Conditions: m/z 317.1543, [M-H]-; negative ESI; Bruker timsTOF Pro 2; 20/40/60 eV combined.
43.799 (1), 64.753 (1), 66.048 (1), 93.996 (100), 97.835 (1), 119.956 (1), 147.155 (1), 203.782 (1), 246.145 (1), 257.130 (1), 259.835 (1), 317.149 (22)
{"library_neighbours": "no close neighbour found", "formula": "C14H26N2O4S", "fragments": "93.996 CH4NO2S-", "rdbe": "3", "smiles": "CS(=O)(=O)NCCC(=O)N1CC2(CCCC2)CCC1CO"}
